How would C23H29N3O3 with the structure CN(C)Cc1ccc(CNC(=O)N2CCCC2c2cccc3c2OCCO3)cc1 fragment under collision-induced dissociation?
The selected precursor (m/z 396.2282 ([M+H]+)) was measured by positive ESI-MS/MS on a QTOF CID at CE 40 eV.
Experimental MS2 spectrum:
TALL (above 30% of base peak): 146.061 [C9H8NO+], 163.040, 189.092 [C12H13O2+], 232.097 [C13H14NO3+] | MEDIUM (5-30%): 91.055 [C7H7+], 120.082 [C8H10N+], 149.061 [C9H9O2+], 187.076 [C12H11O2+]
Collision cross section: 186.3
